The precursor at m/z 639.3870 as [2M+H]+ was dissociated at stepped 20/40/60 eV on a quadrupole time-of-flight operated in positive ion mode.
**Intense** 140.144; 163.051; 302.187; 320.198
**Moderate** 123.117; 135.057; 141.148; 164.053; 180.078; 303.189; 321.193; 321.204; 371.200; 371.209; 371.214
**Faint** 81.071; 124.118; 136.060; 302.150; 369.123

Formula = C17H25N3O3
Fragments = 320.198 C17H26N3O3+; 302.187 C17H24N3O2+; 180.078 C8H10N3O2+; 163.051 C8H7N2O2+; 140.144 C9H18N+; 135.057 C7H7N2O+; 123.117 C9H15+; 81.071 C6H9+
Smiles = CC(O)(CNC(=O)CNC(=O)c1cccnc1)C1CCCCC1
